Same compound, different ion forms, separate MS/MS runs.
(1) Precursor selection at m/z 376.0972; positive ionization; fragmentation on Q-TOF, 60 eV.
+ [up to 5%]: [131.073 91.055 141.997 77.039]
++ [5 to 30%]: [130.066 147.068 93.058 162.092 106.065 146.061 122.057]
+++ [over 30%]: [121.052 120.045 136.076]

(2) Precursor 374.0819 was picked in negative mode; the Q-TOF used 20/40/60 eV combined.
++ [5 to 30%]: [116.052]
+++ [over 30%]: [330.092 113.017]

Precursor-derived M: 375.0899 from 376.0972 as [M+H]+, 375.0892 from 374.0819 as [M-H]-.
What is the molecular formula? C17H17N3O5S. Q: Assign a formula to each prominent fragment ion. from the [M-H]- precursor, 330.092 C16H16N3O3S-; 116.052 C8H6N-; 113.017 C4H5N2S-. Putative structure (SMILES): COc1ccccc1N1CC(C(=O)NCc2nc(C(=O)O)cs2)CC1=O. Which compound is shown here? 2-({[1-(2-methoxyphenyl)-5-oxopyrrolidin-3-yl]formamido}methyl)-1,3-thiazole-4-carboxylic acid.
